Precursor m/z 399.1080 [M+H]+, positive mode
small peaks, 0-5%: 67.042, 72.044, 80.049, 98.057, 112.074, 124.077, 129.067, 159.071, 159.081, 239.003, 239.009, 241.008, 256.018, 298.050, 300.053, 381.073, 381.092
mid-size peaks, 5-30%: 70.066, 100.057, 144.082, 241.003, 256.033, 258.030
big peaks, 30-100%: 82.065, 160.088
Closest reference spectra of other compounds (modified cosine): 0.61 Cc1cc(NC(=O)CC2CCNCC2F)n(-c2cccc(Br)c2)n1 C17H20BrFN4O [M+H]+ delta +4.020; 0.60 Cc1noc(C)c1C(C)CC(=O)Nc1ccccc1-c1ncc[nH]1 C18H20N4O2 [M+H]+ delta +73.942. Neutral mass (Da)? 398.1005. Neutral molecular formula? C18H24BrFN2O2. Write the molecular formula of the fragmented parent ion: C18H25BrFN2O2+. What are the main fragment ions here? 258.030 C11H14BrFN+; 256.033 C11H15BrNO+; 160.088 C11H12O+; 144.082 C7H11FNO+; 82.065 C5H8N+. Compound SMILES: FC1CNCCC1CC(=O)N1CCCC1c1cc(Br)ccc1OC. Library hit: 1-[2-(5-bromo-2-methoxyphenyl)pyrrolidin-1-yl]-2-(3-fluoropiperidin-4-yl)ethan-1-one. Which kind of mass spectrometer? Bruker timsTOF Pro 2. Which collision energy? 40 eV. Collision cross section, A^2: 185.6.
